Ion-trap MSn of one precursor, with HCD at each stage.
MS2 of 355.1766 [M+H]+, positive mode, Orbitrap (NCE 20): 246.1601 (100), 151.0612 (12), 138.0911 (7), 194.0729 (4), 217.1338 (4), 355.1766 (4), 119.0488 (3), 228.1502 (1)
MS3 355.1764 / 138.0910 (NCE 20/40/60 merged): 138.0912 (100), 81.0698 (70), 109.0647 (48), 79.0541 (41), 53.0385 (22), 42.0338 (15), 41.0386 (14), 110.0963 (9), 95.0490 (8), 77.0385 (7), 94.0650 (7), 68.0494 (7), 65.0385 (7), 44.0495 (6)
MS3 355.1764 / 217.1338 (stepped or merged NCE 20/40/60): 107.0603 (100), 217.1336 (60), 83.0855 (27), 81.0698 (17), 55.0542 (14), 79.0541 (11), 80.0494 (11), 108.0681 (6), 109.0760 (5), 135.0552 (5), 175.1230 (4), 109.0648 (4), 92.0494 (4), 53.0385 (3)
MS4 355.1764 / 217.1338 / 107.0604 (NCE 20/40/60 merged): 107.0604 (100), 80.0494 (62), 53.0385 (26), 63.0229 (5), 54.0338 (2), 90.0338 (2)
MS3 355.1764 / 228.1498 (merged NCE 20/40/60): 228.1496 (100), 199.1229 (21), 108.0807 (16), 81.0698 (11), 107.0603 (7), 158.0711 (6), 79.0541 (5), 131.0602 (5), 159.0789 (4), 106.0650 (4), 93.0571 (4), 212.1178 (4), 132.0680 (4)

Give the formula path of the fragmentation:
C19H23N4O3+, minus C11H11N3O2 gives C8H12NO+
C19H23N4O3+, minus C6H6N2O2 gives C13H17N2O+, minus C7H10O gives C6H7N2+
C19H23N4O3+, minus C5H5NO3 gives C14H18N3+
{"formula": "C19H22N4O3", "smiles": "Cc1oncc1C(=O)Nc1ccc(NC(=O)C2CC23CCNCC3)cc1"}
